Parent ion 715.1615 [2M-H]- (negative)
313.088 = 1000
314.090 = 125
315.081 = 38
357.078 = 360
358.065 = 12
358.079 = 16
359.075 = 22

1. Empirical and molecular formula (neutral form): C16H20Cl2N2O3
2. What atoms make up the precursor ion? C32H39Cl4N4O6-
3. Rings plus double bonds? 7
4. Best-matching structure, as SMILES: CNC(=O)CC1CCN(C(C(=O)O)c2cc(Cl)cc(Cl)c2)CC1
5. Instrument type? Bruker timsTOF Pro 2
6. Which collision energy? 20 eV
7. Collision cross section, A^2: 261.1
